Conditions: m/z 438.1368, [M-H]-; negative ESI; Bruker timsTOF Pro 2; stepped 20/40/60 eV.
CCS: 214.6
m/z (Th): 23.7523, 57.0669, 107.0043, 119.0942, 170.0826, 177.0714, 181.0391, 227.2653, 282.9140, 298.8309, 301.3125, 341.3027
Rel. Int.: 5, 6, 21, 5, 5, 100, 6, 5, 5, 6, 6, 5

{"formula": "C19H26ClN5O3S", "groups": "sulfonamide; urea; benzene ring; pyrrolidine; pyrazole; aryl chloride", "smiles": "CCNS(=O)(=O)C1CCN(C(=O)Nc2cnn(-c3ccccc3Cl)c2C(C)C)C1"}
